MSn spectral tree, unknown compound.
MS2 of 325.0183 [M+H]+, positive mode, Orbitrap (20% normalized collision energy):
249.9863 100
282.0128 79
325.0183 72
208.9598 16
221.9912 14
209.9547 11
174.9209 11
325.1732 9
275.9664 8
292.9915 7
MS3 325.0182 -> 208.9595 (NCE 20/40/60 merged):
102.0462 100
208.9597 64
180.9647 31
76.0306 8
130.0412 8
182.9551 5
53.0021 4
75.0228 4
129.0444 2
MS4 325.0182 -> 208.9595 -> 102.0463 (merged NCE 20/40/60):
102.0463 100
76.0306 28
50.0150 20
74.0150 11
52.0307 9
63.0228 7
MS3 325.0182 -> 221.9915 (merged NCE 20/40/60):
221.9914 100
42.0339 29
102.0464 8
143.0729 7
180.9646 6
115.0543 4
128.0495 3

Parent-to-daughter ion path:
C13H14BrN2O3+ -(C3H5NO3)-> C10H9BrN+
What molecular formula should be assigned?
C13H13BrN2O3
Which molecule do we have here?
methyl 4-(4-bromophenyl)-6-methyl-2-oxo-1,2,3,4-tetrahydropyrimidine-5-carboxylate
What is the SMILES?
COC(=O)C1=C(C)NC(=O)NC1c1ccc(Br)cc1
